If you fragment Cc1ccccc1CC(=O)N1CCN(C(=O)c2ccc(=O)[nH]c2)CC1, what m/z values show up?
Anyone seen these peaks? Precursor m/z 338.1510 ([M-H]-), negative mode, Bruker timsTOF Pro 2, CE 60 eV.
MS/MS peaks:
93.023 ... 91
94.030 ... 52
120.045 ... 5
121.016 ... 26
131.050 ... 8
149.036 ... 50
161.036 ... 46
162.044 ... 30
163.052 ... 10
177.067 ... 70
204.079 ... 100
206.093 ... 10
Ion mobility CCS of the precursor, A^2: 193.8
